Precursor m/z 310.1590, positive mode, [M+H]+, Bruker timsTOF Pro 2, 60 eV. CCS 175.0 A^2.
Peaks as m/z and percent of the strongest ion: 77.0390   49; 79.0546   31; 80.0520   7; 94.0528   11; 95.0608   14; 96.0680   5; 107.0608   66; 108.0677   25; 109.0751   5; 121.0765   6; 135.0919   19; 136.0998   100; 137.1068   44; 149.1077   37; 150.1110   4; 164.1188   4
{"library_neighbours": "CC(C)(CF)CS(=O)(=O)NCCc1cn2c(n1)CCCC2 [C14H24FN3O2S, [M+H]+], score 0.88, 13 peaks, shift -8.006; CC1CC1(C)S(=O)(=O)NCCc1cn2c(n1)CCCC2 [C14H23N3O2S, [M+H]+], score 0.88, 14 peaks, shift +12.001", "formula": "C15H23N3O2S", "fragments": "149.1077 C9H13N2+, 136.0998 C8H12N2+, 107.0608 C6H7N2+", "rdbe": "6", "smiles": "O=S(=O)(CC1CC12CC2)NCCc1cn2c(n1)CCCC2"}
